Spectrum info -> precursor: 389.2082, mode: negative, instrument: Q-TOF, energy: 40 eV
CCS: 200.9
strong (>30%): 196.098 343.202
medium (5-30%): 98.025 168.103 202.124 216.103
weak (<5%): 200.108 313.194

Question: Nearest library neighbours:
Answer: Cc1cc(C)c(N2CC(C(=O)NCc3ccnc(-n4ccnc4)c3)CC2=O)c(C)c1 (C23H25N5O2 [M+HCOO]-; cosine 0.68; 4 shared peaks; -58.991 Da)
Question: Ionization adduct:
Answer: [M+HCOO]-
Question: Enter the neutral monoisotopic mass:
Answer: 344.2100
Question: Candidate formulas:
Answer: C20H28N2O3 (0.0 ppm), C18H30F2N2S (+0.6 ppm), C17H32ClF3O (+1.8 ppm), C14H29N6O2P (+3.0 ppm); 26 CHNOPSFCl formulas within 10 ppm
Question: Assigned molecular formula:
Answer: C20H28N2O3
Question: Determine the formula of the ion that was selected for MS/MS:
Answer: C21H29N2O5-
Question: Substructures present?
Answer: amide, lactam, benzene ring
Question: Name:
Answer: N-(4-methyloxan-4-yl)-5-oxo-1-(2,4,6-trimethylphenyl)pyrrolidine-3-carboxamide
Question: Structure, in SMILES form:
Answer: Cc1cc(C)c(N2CC(C(=O)NC3(C)CCOCC3)CC2=O)c(C)c1
